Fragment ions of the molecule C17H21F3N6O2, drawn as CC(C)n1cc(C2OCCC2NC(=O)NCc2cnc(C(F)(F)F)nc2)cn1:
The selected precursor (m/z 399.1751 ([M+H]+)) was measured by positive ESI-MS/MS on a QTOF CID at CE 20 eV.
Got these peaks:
(154.0979,5) <C7H12N3O+> | (178.1345,5) | (179.1188,4) | (196.1452,54) | (222.1246,2) <C11H16N3O2+> | (289.0912,27) <C11H12F3N4O2+> | (381.1644,3) <C17H20F3N6O+> | (399.1758,100) <C17H22F3N6O2+>
Collision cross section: 181.1
